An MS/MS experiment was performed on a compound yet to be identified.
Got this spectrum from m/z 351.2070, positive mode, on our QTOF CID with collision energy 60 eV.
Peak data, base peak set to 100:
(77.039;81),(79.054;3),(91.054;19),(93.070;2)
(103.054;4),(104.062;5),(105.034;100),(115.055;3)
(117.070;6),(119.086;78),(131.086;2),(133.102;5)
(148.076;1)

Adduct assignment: [M+H]+
Molecular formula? C22H26N2O2
Give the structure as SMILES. Cc1ccc(CCC(=O)N2CCN(C(=O)c3ccccc3)CC2)c(C)c1
